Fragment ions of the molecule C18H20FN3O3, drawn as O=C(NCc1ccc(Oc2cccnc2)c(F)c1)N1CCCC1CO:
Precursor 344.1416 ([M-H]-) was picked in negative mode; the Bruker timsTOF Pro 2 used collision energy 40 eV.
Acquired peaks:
[243.055, 5];[188.051, 100]
[165.021, 30];[136.031, 4]
[136.020, 6];[136.017, 5]
[94.031, 3];[81.047, 4]
Ion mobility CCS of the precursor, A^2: 188.5
